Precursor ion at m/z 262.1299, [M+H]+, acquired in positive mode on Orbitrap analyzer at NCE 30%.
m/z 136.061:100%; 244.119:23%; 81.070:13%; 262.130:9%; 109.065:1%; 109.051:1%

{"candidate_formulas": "C12H15N5O2 (+0.2 ppm), C12H23NOS2 (+2.0 ppm), C9H19ClF3N3 (+2.5 ppm), C7H16ClN9 (+3.5 ppm), C9H16FN5O3 (-4.2 ppm); 6 CHNOPSFCl formulas within 5 ppm", "formula": "C12H15N5O2", "precursor_ion": "C12H16N5O2+", "neutral_losses": "H2O (water) to 244.119", "smiles": "O=C(O)C1CCC(Nc2nccn3cnnc23)CC1"}
